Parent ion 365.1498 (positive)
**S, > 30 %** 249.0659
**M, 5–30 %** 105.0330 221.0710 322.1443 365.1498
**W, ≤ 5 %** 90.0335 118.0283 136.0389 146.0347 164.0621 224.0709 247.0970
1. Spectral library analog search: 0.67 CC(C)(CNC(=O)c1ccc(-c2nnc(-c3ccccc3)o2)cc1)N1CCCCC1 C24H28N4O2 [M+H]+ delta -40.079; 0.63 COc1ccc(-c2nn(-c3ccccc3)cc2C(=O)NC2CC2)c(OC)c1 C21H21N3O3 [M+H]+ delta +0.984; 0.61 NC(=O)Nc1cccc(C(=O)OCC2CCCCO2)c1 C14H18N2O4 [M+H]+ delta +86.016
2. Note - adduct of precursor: [M+H]+
3. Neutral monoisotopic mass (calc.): 364.1423
4. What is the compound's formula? C21H20N2O4
5. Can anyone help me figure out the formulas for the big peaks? 249.0659 C15H9N2O2+, 221.0710 C14H9N2O+, 105.0330 C7H5O+
6. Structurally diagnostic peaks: 105.0330 = benzoyl
7. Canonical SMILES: CC(C)(C)C(=O)COC(=O)c1cccc(-c2nnc(-c3ccccc3)o2)c1
8. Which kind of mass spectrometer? Orbitrap ID-X
9. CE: 45% (normalized)
